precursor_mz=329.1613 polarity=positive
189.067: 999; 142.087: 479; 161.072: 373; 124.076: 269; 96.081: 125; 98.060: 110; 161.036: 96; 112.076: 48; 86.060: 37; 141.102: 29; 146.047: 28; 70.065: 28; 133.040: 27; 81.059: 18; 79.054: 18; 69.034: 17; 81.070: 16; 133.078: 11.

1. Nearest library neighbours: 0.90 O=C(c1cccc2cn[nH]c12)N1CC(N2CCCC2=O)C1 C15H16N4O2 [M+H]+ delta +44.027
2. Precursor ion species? [M+H]+
3. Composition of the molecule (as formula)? C17H20N4O3
4. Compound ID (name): 1-ethyl-6-[3-(2-oxopyrrolidin-1-yl)azetidine-1-carbonyl]-2,3-dihydro-1H-1,3-benzodiazol-2-one
5. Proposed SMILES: c1c(C(=O)N2CC(N3CCCC3=O)C2)ccc2[nH]c(=O)n(CC)c12
6. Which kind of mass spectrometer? Bruker timsTOF Pro 2
7. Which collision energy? 40 eV
8. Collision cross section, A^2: 181.6
